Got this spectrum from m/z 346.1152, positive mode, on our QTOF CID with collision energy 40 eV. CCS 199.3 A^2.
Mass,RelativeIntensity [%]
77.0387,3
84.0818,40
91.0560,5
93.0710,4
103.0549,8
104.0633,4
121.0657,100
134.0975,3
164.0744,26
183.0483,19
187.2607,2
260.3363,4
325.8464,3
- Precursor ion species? [M+H]+
- Identify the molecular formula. C15H23NO4S2
- Name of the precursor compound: 3-methanesulfonyl-1-[1-(4-methanesulfonylphenyl)ethyl]piperidine
- Canonical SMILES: CC(c1ccc(S(C)(=O)=O)cc1)N1CCCC(S(C)(=O)=O)C1
